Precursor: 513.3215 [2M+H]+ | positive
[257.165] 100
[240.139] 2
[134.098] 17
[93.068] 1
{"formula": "C16H20N2O", "groups": "phenol; secondary amine; aniline nitrogen; benzene ring", "smiles": "CN(C)c1cccc(CNCc2cccc(O)c2)c1", "instrument": "Bruker timsTOF Pro 2", "collision_energy": "20 eV", "ccs": "220.5"}
